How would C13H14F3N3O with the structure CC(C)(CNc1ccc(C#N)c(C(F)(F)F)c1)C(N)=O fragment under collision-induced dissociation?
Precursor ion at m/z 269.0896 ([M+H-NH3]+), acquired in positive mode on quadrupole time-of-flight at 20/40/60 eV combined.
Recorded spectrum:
LARGE (30-100%)	199.048 [C9H6F3N2+] / 241.095 [C12H12F3N2+] / 269.091 [C13H12F3N2O+]
MEDIUM (5-30%)	102.034 [C7H4N+] / 152.031 [C8H4F2N+] / 170.022 [C8H3F3N+] / 179.042 / 193.021
Ion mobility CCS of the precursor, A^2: 162.7
